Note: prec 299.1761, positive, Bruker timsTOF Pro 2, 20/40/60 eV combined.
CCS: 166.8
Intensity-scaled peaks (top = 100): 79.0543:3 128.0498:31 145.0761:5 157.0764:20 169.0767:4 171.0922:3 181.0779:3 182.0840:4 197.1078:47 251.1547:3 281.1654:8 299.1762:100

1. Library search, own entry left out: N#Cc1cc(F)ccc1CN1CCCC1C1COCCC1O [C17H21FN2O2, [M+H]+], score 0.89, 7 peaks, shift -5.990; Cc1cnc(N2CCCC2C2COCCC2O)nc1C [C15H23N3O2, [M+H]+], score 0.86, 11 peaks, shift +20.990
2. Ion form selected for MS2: [M+H]+
3. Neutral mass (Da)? 298.1681
4. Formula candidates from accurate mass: C18H22N2O2 (+2.3 ppm), C17H27ClO2 (-3.8 ppm), C13H23ClN6 (+5.2 ppm); 24 CHNOPSFCl formulas within 10 ppm
5. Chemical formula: C18H22N2O2
6. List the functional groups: alcohol, benzene ring, pyridine, pyrrolidine
7. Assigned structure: OC1CCOCC1C1CCCN1c1ccc2ccccc2n1
